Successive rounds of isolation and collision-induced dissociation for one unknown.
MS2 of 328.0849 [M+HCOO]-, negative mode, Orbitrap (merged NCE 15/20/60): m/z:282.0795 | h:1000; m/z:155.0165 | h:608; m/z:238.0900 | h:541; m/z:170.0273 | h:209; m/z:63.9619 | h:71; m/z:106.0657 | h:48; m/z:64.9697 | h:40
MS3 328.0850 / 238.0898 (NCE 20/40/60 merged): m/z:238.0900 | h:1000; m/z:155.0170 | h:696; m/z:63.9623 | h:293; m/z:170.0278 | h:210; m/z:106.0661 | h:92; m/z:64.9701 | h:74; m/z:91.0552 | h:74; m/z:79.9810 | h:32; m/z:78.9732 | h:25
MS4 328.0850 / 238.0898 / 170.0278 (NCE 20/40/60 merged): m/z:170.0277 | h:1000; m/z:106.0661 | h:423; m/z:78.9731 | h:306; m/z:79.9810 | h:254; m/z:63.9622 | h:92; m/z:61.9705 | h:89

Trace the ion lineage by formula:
C14H18NO6S-, minus C2H2O4 gives C12H16NO2S-, minus C5H8 gives C7H8NO2S-
{"formula": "C13H17NO4S", "smiles": "c1cc(S(=O)(=O)N2CCCC(C(=O)O)C2)ccc1C"}
